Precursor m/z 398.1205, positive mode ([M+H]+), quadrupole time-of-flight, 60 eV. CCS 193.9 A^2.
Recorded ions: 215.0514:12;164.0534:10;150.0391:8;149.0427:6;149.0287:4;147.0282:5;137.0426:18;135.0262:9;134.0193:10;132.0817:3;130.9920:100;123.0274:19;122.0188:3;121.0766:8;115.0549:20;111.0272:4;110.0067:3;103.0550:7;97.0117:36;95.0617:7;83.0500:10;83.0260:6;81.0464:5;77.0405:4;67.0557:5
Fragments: 137.0426 C8H9S+, 130.9920 C3H3N2O2S+, 123.0274 C7H7S+, 97.0117 C5H5S+, 83.0500 C5H7O+
Formula: C17H23N3O4S2
Smiles: O=S(=O)(c1cnn(C2CCOCC2)c1)N1CC(CO)C(c2ccsc2)C1
